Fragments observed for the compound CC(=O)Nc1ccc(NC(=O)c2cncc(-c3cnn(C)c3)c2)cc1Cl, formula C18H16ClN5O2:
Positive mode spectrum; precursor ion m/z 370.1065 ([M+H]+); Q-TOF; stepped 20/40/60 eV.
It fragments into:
77.0385 3 C6H5+
90.0339 5 C6H4N+
104.0497 7 C7H6N+
107.0603 3 C6H7N2+
117.0454 4 C7H5N2+
118.0531 3 C7H6N2+
131.0608 21 C8H7N2+
141.0220 4 C6H6ClN2+
143.0480 4
157.0639 2
158.0719 94 C9H8N3+
160.0865 9 C9H10N3+
186.0668 37 C10H8N3O+
293.1274 4
328.0957 29 C16H15ClN5O+
334.1301 4 C18H16N5O2+
352.0960 7 C18H15ClN5O+
370.1067 100 C18H17ClN5O2+
